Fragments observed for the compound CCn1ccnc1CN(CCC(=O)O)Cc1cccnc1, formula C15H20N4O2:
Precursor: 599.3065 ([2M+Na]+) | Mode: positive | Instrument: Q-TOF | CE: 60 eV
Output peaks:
major (over 30%): 109.0770, 311.1479 | moderate (5 to 30%): 81.0453, 109.0733, 119.0563, 119.0597, 146.0703, 215.0839 | minor (up to 5%): 239.1170
Ion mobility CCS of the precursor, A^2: 230.2
